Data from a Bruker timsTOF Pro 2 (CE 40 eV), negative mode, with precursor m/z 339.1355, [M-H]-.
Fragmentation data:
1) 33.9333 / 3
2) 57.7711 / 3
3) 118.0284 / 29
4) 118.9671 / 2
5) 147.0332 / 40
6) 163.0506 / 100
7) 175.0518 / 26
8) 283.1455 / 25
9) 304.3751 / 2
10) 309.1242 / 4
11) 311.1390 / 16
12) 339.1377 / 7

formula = C19H20N2O4
smiles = Cc1cc(CCNC(=O)c2ccc3c(c2)OCC(=O)N3)cc(C)c1O
